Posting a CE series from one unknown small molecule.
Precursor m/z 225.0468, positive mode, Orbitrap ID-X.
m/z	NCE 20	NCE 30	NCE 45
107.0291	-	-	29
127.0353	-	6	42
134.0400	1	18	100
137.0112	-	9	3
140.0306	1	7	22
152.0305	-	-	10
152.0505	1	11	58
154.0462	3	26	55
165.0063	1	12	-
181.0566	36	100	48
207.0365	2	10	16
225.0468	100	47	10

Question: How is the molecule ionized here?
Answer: [M+H]+
Question: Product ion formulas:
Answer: 207.0365 C10H5F2N2O+; 181.0566 C9H7F2N2+
Question: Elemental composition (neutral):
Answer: C10H6F2N2O2
Question: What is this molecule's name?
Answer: 3-(2,6-difluorophenyl)-1H-pyrazole-4-carboxylic acid
Question: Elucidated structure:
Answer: O=C(O)c1cn[nH]c1-c1c(F)cccc1F
